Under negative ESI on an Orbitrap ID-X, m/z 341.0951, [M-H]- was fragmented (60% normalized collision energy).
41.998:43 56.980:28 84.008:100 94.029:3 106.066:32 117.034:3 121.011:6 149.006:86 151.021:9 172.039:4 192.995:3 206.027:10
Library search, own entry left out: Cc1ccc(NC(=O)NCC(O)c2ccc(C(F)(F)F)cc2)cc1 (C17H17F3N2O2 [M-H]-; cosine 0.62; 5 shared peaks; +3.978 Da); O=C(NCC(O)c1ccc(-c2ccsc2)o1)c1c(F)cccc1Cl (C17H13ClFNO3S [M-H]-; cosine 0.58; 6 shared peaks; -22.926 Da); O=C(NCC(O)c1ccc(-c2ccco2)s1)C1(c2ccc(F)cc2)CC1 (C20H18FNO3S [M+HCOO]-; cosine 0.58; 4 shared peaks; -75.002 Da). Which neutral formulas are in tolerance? C10H19F5N2O3S (-3.7 ppm), C15H28Cl2S2 (+4.2 ppm), C18H18N2O3S (-4.2 ppm); 45 CHNOPSFCl formulas within 5 ppm. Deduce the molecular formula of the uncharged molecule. C18H18N2O3S. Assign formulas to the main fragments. 206.027 C10H8NO2S-; 151.021 C8H7OS-; 149.006 C8H5OS-; 121.011 C7H5S-; 117.034 C8H5O-; 106.066 C7H8N-; 84.008 C3H2NO2-; 41.998 CNO-. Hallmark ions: 41.998 = cyanate. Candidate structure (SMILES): Cc1ccccc1NC(=O)NCC(O)c1ccc(-c2ccco2)s1.
